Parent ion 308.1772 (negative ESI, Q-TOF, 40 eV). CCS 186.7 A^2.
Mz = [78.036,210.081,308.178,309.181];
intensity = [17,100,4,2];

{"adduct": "[M-H]-", "formula": "C19H23N3O", "smiles": "CC1CCCCN1Cc1ccc(NC(=O)c2ccncc2)cc1", "name": "N-{4-[(2-methylpiperidin-1-yl)methyl]phenyl}pyridine-4-carboxamide"}
